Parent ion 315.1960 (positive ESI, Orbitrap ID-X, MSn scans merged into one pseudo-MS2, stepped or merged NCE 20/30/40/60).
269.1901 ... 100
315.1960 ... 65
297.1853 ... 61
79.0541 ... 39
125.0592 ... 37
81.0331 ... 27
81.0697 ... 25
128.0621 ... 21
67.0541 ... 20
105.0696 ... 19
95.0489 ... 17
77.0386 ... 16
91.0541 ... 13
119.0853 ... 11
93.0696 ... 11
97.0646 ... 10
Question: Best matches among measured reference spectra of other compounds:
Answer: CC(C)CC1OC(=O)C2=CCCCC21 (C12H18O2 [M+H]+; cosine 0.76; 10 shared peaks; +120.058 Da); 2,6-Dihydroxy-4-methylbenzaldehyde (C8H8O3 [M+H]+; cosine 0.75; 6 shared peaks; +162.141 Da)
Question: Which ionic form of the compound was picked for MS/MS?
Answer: [M+H-H2O]+
Question: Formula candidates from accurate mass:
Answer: C20H28O4 (+1.6 ppm), C18H30F2OS (+2.2 ppm), C15H29ClN4O2 (+4.2 ppm), C18H33FS2 (-4.5 ppm), C14H29N4O3P (+4.7 ppm); 12 CHNOPSFCl formulas within 5 ppm
Question: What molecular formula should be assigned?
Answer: C20H28O4
Question: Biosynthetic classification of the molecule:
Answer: Terpenoids / Diterpenoids
Question: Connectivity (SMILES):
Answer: CC1CC(O)C2(C)C(C(=O)O)=CCCC2C1(C)CCc1ccoc1
Question: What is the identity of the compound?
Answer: 5-[2-(FURAN-3-YL)ETHYL]-8-HYDROXY-5,6,8A-TRIMETHYL-3,4,4A,6,7,8-HEXAHYDRONAPHTHALENE-1-CARBOXYLIC ACID
